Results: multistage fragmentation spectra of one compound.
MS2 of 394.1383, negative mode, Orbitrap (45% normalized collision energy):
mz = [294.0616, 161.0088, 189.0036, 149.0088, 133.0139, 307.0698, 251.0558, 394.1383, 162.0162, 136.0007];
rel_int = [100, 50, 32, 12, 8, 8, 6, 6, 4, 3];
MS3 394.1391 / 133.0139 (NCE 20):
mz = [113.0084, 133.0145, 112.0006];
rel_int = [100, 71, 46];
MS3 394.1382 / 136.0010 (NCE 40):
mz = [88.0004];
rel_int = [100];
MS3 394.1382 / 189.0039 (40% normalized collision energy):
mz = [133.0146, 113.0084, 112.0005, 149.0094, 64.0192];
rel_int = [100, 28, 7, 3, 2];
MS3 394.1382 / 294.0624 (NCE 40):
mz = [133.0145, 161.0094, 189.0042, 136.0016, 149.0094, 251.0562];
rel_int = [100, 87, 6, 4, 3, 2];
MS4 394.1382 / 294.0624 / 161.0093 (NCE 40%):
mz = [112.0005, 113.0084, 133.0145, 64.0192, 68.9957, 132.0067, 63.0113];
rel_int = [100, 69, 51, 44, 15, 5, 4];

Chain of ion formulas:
C19H19F3N3O3-, minus C14H17N2O3 gives C5H2F3N-
C19H19F3N3O3-, minus C12H17N2O gives C7H2F3NO2-
C19H19F3N3O3-, minus C5H10NO gives C14H9F3N2O2-, minus C8H7NO gives C6H2F3NO-
Q: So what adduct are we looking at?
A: [M-H]-
Q: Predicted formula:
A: C19H20F3N3O3
Q: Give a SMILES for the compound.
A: [nH]1cc(C(F)(F)F)cc(C(=O)NC(CN2CCOCC2)c2ccccc2)c1=O
